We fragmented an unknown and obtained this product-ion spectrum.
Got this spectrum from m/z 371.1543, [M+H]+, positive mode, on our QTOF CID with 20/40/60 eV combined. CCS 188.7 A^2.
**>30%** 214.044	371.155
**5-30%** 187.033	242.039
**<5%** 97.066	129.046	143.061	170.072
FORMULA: C19H22N4O2S
SMILES: CN(CC1CCOCC1)C(=O)Cn1c(-c2cscn2)nc2ccccc21
